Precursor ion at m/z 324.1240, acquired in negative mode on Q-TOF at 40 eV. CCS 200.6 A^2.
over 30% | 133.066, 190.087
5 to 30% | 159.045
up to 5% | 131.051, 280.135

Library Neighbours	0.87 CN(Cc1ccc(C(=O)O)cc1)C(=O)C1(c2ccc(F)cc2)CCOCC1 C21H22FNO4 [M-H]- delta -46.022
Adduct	[M-H]-
Formula	C19H19NO4
Smiles	CN(Cc1ccc(C(=O)O)cc1)C(=O)C1CCOc2ccccc21
